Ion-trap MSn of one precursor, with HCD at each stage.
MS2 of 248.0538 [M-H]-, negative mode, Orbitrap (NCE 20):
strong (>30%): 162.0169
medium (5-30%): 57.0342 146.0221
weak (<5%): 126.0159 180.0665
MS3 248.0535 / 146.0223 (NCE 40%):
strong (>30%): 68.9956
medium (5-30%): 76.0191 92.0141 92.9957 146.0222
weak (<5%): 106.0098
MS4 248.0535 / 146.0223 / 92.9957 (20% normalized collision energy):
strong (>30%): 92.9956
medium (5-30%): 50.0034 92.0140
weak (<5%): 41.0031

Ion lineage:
C10H9F3NO3-, minus C4H6O3 gives C6H3F3N-, minus C3H3N gives C3F3-
Formula: C10H10F3NO3
Smiles: CC(C)Oc1nc(C(F)(F)F)ccc1C(=O)O
